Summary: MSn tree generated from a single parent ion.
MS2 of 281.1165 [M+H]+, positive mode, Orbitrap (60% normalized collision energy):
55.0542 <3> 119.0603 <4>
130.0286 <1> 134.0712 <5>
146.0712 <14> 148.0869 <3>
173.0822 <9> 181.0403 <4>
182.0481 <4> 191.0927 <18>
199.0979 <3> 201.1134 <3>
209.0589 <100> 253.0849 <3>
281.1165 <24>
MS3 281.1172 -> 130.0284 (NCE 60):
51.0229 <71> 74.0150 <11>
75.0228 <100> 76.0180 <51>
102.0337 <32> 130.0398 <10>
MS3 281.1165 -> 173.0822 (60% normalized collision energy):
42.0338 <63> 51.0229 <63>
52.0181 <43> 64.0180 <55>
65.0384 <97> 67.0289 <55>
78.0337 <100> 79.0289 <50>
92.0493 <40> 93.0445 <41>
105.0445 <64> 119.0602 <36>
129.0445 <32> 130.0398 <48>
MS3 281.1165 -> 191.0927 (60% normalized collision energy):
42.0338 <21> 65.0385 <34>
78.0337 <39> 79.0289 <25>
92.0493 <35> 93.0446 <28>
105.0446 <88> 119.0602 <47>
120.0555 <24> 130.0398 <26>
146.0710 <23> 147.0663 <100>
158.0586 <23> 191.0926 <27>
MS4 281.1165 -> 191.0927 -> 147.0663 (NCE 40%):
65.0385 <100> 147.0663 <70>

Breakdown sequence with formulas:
C13H18ClN4O+ -(C4H9ClO)-> C9H9N4+
Formula	C13H17ClN4O
Smiles	Cc1nn(C)c2nc(N3CCC(O)CC3)cc(Cl)c12
